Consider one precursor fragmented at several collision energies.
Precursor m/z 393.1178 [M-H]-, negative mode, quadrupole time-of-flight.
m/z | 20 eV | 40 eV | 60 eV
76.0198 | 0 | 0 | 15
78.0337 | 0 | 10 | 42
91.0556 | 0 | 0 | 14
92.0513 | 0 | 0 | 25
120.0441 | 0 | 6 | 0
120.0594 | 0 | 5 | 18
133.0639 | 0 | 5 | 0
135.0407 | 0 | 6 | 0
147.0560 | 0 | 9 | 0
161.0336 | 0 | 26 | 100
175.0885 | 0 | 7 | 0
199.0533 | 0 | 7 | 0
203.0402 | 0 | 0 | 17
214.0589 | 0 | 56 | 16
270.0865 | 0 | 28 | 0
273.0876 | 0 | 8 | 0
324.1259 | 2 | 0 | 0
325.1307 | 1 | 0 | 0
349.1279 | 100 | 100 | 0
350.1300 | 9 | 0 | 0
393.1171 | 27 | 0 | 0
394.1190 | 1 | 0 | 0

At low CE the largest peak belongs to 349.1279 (C17H16F3N4O-); by high CE, 161.0336 (C6H4F3N2-) is largest.
FORMULA	C18H17F3N4O3
SMILES	c1nc(C(=O)O)ccc1C(=O)NC1CCN(c2ccc(C(F)(F)F)cn2)CC1
NAME	5-({1-[5-(trifluoromethyl)pyridin-2-yl]piperidin-4-yl}carbamoyl)pyridine-2-carboxylic acid
